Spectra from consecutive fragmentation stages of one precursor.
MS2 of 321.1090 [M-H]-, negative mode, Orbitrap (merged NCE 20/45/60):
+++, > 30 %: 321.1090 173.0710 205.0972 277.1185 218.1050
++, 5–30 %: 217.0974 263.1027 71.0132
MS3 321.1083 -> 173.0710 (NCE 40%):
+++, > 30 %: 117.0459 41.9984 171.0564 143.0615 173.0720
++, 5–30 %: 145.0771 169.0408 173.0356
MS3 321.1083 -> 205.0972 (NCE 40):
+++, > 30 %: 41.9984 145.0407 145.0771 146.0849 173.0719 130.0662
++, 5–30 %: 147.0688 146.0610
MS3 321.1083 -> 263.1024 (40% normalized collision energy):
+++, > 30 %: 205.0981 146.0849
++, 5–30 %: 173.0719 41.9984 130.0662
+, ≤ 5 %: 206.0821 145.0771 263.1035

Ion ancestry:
C15H17N2O6- -(C5H8O5)-> C10H9N2O-
C15H17N2O6- -(C4H4O4)-> C11H13N2O2-
C15H17N2O6- -(C2H2O2)-> C13H15N2O4-
- What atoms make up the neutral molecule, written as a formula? C15H18N2O6
- SMILES: O=C(COCC(=O)O)Nc1ccc2c(c1)CCCN2C(=O)OC
